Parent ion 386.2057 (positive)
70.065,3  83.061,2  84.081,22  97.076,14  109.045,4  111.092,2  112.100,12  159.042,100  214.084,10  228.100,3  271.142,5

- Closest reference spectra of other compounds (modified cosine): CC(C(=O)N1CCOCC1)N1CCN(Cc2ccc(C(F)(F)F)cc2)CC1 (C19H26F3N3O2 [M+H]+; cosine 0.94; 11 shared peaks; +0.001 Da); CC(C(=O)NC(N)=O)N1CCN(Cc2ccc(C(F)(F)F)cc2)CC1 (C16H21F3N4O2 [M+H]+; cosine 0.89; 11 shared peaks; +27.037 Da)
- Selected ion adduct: [M+H]+
- Candidate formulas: C14H32FN5O2S2 (+0.7 ppm), C22H28FN3S (-1.0 ppm), C19H26F3N3O2 (+1.8 ppm), C11H25F2N9O4 (-3.5 ppm); 62 CHNOPSFCl formulas within 10 ppm
- Assigned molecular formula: C19H26F3N3O2
- Note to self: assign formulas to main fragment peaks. 271.142 C14H18F3N2+, 214.084 C11H11F3N+, 159.042 C8H6F3+, 112.100 C6H12N2+, 109.045 C7H6F+, 97.076 C5H9N2+, 84.081 C5H10N+
- Unsaturation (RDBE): 7
- Any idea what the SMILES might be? CC(C(=O)N1CCOCC1)N1CCN(Cc2cccc(C(F)(F)F)c2)CC1
- Title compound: 1-(morpholin-4-yl)-2-(4-{[3-(trifluoromethyl)phenyl]methyl}piperazin-1-yl)propan-1-one
- Instrument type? Bruker timsTOF Pro 2
- CE: 60 eV
- Collision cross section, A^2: 190.6
